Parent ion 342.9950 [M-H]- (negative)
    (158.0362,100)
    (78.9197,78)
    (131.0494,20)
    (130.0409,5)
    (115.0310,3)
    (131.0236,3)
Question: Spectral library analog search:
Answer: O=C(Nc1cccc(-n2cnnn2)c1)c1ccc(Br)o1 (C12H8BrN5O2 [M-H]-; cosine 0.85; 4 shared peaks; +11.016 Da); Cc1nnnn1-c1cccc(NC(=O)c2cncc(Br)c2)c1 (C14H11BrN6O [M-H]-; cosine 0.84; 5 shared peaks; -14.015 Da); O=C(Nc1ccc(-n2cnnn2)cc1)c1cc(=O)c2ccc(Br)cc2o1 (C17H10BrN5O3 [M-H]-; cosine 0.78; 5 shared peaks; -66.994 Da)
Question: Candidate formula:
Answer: C13H9BrN6O
Question: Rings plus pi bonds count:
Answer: 12
Question: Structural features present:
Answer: amide; benzene ring; pyridine; aryl bromide
Question: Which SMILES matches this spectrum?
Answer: O=C(Nc1ccc(-n2cnnn2)cc1)c1cncc(Br)c1
Question: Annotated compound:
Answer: 5-bromo-N-[4-(1H-1,2,3,4-tetrazol-1-yl)phenyl]pyridine-3-carboxamide
Question: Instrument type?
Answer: Bruker timsTOF Pro 2
Question: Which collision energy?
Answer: 40 eV
Question: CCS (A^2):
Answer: 170.4
